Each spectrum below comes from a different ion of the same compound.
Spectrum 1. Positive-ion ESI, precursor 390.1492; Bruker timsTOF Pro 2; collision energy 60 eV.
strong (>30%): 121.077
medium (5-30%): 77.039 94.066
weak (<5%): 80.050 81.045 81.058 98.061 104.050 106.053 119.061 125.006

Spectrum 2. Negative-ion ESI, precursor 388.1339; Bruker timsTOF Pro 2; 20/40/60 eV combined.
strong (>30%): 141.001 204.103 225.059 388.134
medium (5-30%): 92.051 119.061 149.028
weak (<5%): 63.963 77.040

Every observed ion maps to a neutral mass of 389.1419 from 390.1492 as [M+H]+, 389.1412 from 388.1339 as [M-H]-.
{"formula": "C19H23N3O4S", "fragments": "from the [M+H]+ precursor, 121.077 C7H9N2+, 104.050 C7H6N+, 94.066 C6H8N+, 81.045 C4H5N2+, 77.039 C6H5+", "smiles": "O=C(NC1CCCc2cn[nH]c21)C1(S(=O)(=O)c2ccccc2)CCOCC1"}
